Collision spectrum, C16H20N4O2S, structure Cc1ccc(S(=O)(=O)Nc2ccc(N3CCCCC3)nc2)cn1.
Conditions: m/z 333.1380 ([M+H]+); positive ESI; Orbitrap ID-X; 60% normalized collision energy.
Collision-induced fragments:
productMz: 107.060 | int: 23 | ann: C6H7N2+; productMz: 108.056 | int: 14 | ann: C5H6N3+; productMz: 121.064 | int: 18 | ann: C6H7N3+; productMz: 121.076 | int: 13 | ann: C7H9N2+; productMz: 134.071 | int: 100 | ann: C7H8N3+; productMz: 150.115 | int: 80 | ann: C9H14N2+; productMz: 176.118 | int: 20 | ann: C10H14N3+; productMz: 177.126 | int: 67
